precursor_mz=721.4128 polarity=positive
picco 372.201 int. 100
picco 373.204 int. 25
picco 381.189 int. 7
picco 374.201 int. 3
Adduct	[2M+Na]+
Formula	C17H27N5O3
Precursor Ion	C34H54N10NaO6+
Fragments	372.201 C17H27N5NaO3+
Instrument	Bruker timsTOF Pro 2
Collision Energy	40 eV
Ccs	258.7
